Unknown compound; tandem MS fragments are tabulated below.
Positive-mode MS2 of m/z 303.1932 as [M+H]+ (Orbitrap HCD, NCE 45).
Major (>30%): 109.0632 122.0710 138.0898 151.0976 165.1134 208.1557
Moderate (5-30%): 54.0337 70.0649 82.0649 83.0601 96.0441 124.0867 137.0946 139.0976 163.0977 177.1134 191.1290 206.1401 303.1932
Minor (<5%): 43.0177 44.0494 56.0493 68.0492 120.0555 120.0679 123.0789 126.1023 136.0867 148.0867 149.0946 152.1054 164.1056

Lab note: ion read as [M+H]+, so M = 303.1932 - 1.0073 = 302.1859 Da.
Q: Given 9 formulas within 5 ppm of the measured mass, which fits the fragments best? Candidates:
C15H22N6O +1.4 ppm, 100%
C12H23FN6O2 -2.4 ppm, 90%
C13H27N4O2P -4.1 ppm, 78%
We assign C15H22N6O, which fits the MS/MS peaks best (+1.4 ppm; RDBE = 8).
Working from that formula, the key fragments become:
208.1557 C10H18N5+, loss of C5H5NO
165.1134 C8H13N4+, loss of C7H10N2O
151.0976 C7H11N4+, loss of C8H12N2O
139.0976 C6H11N4+, loss of C9H12N2O
138.0898 C6H10N4+, loss of C9H13N2O
122.0710 C6H8N3+, loss of C9H15N3O
109.0632 C5H7N3+, loss of C10H16N3O
96.0441 C5H6NO+, loss of C10H17N5
54.0337 C3H4N+, loss of C12H19N5O
Substructures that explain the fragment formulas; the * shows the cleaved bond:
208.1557 *N1CCN(c2ccc(N(C)C)nn2)CC1
139.0976 *N(*)c1ccc(N(C)C)nn1
138.0898 *N(*)c1ccc(N(C)C)nn1
122.0710 *c1ccc(N(C)C)nn1
Assigned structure Cc1oncc1CN1CCN(c2ccc(N(C)C)nn2)CC1; molecular formula C15H22N6O.
